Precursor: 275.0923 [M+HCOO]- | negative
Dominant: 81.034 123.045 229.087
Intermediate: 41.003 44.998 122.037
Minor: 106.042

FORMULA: C14H14O3
NEUTRAL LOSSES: CH2O2 (formic acid from the adduct) to 229.087
CLASS: Phenylpropanoids and polyketides > Stilbenes
NP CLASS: Shikimates and Phenylpropanoids; Stilbenoids; Monomeric stilbenes
NAME: Dihydroresveratrol
SMILES: Oc1ccc(CCc2cc(O)cc(O)c2)cc1
REPORTED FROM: Hydrangea serrata, Hydrangea macrophylla
INSTRUMENT: Orbitrap ID-X, MSn scans merged into one pseudo-MS2
COLLISION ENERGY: NCE 15/20/40/60 merged
